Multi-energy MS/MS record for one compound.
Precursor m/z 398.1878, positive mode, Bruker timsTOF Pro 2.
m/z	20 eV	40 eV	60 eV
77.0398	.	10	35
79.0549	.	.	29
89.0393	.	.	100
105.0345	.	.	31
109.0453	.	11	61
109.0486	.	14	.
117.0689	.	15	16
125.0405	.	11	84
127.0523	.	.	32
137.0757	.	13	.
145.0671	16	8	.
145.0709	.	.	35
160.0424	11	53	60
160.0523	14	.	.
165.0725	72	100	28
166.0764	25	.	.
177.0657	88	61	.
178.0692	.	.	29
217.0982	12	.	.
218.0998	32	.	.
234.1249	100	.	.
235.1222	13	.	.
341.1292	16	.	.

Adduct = [M+H]+
Fragments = 341.1292 C19H18FN2O3+, 178.0692 C10H9FNO+, 177.0657 C9H9N2O2+, 165.0725 C10H10FO+, 137.0757 C9H10F+, 125.0405 C7H6FO+, 109.0453 C7H6F+
Formula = C22H24FN3O3
Smiles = O=C(NCc1cccc(C(=O)NC2CC2)c1)NC1CCCOc2c(F)cccc21
